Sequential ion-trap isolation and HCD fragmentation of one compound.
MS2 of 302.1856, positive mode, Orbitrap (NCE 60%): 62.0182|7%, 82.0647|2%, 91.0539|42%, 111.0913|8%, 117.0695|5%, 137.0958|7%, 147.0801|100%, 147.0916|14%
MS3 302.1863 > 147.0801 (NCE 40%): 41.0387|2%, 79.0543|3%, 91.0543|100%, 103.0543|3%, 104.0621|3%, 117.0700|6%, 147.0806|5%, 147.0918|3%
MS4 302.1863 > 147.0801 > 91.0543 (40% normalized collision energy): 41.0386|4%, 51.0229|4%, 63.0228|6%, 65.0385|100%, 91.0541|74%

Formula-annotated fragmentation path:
C17H24N3O2+ -(C7H13N3O)-> C10H11O+ -(C3H4O)-> C7H7+
1. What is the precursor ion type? [M+H]+
2. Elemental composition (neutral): C17H23N3O2
3. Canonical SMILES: CCCc1ccc(C(=O)N2CC(N3CCNC(=O)C3)C2)cc1
4. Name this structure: 4-[1-(4-Propylbenzoyl)azetidin-3-yl]piperazin-2-one
